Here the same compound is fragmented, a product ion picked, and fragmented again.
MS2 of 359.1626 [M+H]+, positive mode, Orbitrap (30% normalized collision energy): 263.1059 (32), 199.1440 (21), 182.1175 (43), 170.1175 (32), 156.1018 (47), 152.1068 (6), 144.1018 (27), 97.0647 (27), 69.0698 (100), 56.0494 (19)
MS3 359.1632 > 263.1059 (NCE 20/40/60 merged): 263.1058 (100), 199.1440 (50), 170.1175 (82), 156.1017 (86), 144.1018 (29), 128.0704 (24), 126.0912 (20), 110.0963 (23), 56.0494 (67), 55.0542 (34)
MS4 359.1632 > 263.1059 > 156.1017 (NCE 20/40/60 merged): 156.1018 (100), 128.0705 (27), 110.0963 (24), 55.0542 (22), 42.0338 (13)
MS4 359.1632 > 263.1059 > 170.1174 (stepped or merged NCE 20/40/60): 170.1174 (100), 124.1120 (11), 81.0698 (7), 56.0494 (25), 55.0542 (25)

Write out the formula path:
C16H27N2O5S+ -(C6H8O)-> C10H19N2O4S+
Which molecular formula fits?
C16H26N2O5S
Assigned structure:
CCC1C(C(=O)O)CCN1S(=O)(=O)C1CN(C(=O)C2CCCC2)C1
